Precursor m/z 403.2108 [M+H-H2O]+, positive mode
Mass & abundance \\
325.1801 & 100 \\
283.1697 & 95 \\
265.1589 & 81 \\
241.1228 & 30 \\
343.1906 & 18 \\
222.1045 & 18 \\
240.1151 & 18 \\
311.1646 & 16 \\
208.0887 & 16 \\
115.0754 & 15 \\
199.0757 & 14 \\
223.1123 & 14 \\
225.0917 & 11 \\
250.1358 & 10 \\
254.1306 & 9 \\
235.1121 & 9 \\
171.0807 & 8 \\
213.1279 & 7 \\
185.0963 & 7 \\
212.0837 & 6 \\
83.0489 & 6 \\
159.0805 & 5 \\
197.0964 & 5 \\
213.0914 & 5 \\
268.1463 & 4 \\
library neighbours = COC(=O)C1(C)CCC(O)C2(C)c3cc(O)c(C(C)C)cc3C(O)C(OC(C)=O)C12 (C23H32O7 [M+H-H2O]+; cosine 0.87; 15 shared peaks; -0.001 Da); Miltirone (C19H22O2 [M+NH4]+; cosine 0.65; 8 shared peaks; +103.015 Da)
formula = C23H32O7
fragments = 343.1906 C21H27O4+; 325.1801 C21H25O3+; 311.1646 C20H23O3+; 283.1697 C19H23O2+; 265.1589 C19H21O+; 241.1228 C16H17O2+; 240.1151 C16H16O2+; 222.1045 C16H14O+
smiles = COC(=O)C1(C)CCC(O)C2(C)c3c(O)cc(C(C)C)cc3C(O)C(OC(C)=O)C12
instrument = Orbitrap ID-X
collision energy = stepped or merged NCE 15/20/60
